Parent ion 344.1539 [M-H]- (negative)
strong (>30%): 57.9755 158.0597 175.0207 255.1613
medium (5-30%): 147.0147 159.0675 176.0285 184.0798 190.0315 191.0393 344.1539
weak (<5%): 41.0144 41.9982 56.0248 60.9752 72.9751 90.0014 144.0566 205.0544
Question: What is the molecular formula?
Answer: C17H23N5OS
Question: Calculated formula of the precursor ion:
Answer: C17H22N5OS-
Question: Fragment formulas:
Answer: 175.0207 C8H5N3S-, 158.0597 C8H6N4-, 57.9755 CNS-
Question: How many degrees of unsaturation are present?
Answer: 9
Question: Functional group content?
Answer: amide, thioether, benzene ring
Question: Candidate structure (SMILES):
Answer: CC1CCCCC1NC(=O)CSc1nnc(-c2ccccc2)n1N
Question: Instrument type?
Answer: Orbitrap ID-X, MSn scans merged into one pseudo-MS2
Question: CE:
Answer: NCE 20/30/40/60 merged
